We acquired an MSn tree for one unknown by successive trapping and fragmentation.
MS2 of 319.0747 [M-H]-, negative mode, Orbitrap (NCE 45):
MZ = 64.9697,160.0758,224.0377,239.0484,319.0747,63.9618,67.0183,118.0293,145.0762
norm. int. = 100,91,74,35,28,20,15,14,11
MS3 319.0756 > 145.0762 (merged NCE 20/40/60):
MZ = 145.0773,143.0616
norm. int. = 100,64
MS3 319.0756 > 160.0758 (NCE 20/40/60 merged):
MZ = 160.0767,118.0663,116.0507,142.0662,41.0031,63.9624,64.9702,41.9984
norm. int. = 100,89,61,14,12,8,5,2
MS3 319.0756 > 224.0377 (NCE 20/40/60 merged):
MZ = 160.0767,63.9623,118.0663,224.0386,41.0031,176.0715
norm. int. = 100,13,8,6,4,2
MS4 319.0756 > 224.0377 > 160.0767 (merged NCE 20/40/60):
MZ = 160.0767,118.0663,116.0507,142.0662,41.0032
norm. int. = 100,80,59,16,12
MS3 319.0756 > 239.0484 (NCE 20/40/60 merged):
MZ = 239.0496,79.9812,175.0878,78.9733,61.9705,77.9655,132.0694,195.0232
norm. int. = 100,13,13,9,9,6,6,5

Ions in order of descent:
C15H15N2O4S- -(C5H5NO3S)-> C10H10NO-
C15H15N2O4S- -(C5H5NO)-> C10H10NO3S- -(O2S)-> C10H10NO-
C15H15N2O4S- -(C5H4O)-> C10H11N2O3S-
FORMULA: C15H16N2O4S
SMILES: CC(=O)N1CCc2cc(S(=O)(=O)NCc3ccco3)ccc21
